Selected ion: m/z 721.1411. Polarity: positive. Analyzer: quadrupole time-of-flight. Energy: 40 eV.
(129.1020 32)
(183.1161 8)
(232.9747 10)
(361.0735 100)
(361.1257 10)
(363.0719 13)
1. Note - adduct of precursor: [2M+H]+
2. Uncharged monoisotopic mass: 360.0659
3. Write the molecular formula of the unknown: C13H17ClN4O4S
4. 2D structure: CC(=O)N1CCN(C(=O)CCNC(=O)c2snc(O)c2Cl)CC1
